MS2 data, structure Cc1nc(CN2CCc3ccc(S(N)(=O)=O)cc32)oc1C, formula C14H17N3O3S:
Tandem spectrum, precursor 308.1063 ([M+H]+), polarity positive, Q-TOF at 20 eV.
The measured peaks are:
m/z        norm. int.
=====================
110.061    100.0
291.081    38.7
227.119    34.6
308.108    28.7
211.054    13.0
CCS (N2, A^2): 166.5
